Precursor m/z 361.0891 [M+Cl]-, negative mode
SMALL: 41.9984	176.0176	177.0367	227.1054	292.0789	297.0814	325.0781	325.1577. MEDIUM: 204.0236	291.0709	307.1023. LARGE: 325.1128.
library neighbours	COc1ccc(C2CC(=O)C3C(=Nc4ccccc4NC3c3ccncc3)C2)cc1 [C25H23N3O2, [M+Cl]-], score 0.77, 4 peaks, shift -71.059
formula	C17H18N4OS
precursor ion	C17H18ClN4OS-
fragments	325.1128 C17H17N4OS-; 307.1023 C17H15N4S-; 204.0236 C9H6N3OS-
neutral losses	ClH (hydrogen chloride) to 325.1128
smiles	Cc1sc(-c2ccn[nH]2)cc1NC(=O)c1cccc(N(C)C)c1
name	3-(DIMETHYLAMINO)-N-[2-METHYL-5-(1H-PYRAZOL-5-YL)THIOPHEN-3-YL]BENZAMIDE
instrument	Orbitrap ID-X, MSn scans merged into one pseudo-MS2
collision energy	merged NCE 15/20/40/60
